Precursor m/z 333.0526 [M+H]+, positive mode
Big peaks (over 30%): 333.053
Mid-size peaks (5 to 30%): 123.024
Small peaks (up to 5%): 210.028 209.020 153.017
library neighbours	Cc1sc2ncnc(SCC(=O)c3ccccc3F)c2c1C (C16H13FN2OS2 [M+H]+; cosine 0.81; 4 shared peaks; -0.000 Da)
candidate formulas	C16H13FN2OS2 (0.0 ppm), C12H10F2N2O7 (-0.9 ppm), C9H14ClF5O5 (+1.0 ppm), C16H5FN6O2 (-1.4 ppm); 53 CHNOPSFCl formulas within 5 ppm
formula	C16H13FN2OS2
precursor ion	C16H14FN2OS2+
smiles	CCc1cc2c(SCC(=O)c3ccc(F)cc3)ncnc2s1
instrument	Orbitrap ID-X
collision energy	NCE 20%
